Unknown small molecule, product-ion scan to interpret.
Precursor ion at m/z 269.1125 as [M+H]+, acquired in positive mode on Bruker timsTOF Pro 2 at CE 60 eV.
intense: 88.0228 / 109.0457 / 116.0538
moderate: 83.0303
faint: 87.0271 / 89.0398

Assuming [M+H]+, subtracting the adduct gives 269.1125 - 1.0073 = 268.1052 Da for the neutral.
formula_candidates=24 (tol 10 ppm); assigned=C13H17FN2OS; error=+2.5 ppm; rdbe=6
Consistent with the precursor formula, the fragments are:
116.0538 C5H10NS+, loss of C8H8FNO
109.0457 C7H6F+, loss of C6H12N2OS; fluorobenzyl
88.0228 C3H6NS+, loss of C10H12FNO
Substructures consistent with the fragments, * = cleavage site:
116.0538 *CN1CCSCC1
109.0457 *Cc1ccc(F)cc1
Our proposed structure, O=C(CN1CCSCC1)NCc1ccc(F)cc1, matches the formula C13H17FN2OS.
